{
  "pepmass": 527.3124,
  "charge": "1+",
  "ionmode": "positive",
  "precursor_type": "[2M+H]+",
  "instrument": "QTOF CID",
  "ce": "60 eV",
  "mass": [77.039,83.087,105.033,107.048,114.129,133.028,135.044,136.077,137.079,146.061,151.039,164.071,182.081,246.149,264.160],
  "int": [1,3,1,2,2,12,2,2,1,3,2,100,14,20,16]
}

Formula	C15H21NO3
Fragments	264.160 C15H22NO3+, 246.149 C15H20NO2+, 164.071 C9H10NO2+
Groups	amide, phenol, alcohol, benzene ring
Smiles	CN(C(=O)c1ccc(O)c(CO)c1)C1CCCCC1
